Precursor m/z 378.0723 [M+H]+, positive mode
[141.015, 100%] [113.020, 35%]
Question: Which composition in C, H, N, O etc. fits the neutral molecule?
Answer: C17H13F2N3O3S
Question: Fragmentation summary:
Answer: 141.015 C7H3F2O+, 113.020 C6H3F2+
Question: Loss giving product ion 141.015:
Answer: C10H11N3O2S
Question: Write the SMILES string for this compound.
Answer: O=C(c1cccc(F)c1F)N1CCOCC1c1nc(-c2cccs2)no1
Question: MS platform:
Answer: Bruker timsTOF Pro 2
Question: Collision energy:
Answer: 60 eV
Question: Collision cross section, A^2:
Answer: 180.1
